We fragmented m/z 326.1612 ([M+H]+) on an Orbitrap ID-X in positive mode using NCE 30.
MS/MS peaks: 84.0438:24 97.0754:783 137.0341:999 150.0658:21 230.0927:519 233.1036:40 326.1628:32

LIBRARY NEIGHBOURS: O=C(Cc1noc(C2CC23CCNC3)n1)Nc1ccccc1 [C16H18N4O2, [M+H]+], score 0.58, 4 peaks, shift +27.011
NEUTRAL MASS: 325.1539
FORMULA: C17H19N5O2
PRECURSOR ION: C17H20N5O2+
FRAGMENTS: 233.1036 C11H13N4O2+; 230.0927 C12H12N3O2+; 137.0341 C6H5N2O2+
SMILES: CC1=C(C(=O)Nc2ccccc2)C(c2cn(C)nc2C)NC(=O)N1
